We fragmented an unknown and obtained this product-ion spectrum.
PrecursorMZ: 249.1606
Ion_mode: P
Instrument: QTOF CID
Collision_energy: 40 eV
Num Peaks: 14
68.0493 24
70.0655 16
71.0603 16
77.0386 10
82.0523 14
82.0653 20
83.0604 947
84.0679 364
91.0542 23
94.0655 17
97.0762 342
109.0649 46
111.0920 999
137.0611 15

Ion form [M+H]+; neutral M computed as 249.1606 - 1.0073 = 248.1533.
Mass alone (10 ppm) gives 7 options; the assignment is C14H20N2O2, error +3.4 ppm, RDBE 6.
Main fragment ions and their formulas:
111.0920 C6H11N2+, loss of C8H10O2
109.0649 C7H9O+, loss of C7H12N2O
97.0762 C5H9N2+, loss of C9H12O2
84.0679 C4H8N2+, loss of C10H13O2
83.0604 C4H7N2+, loss of C10H14O2
Product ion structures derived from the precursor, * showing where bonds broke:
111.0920 *CCN(*)CCCC#N
109.0649 *C(*)c1ccc(CC)o1
97.0762 *CN(*)CCCC#N
84.0679 *N(*)CCCC#N
So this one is 4-[3-(5-ethylfuran-2-yl)morpholin-4-yl]butanenitrile, C14H20N2O2, with SMILES C(CC#N)CN1CCOCC1c1ccc(CC)o1.
Note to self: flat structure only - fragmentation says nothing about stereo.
